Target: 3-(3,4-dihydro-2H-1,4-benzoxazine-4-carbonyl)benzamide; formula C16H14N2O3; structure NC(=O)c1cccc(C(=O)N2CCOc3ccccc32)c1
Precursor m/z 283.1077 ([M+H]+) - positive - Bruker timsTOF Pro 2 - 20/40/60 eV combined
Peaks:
Dominant (> 30 %) | 92.050, 148.040, 283.108
Intermediate (5–30 %) | 75.023, 103.019, 120.045, 266.082
Minor (≤ 5 %) | 65.039
